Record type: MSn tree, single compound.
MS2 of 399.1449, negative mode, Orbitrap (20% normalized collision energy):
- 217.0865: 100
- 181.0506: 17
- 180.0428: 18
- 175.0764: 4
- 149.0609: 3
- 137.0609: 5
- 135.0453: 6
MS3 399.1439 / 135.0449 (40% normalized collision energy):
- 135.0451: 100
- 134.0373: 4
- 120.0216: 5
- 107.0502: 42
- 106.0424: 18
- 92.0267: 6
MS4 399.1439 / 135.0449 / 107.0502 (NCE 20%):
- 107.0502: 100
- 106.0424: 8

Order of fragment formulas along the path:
C22H23O7-, minus C14H16O5 gives C8H7O2-, minus CO gives C7H7O-
ADDUCT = [M-H]-
FORMULA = C22H24O7
NAME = Kasanosin C
SMILES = CC=CC1=CC2=C(CO1)C(=O)C(C)(OC(=O)c1c(C)cc(O)cc1OC)C(O)C2
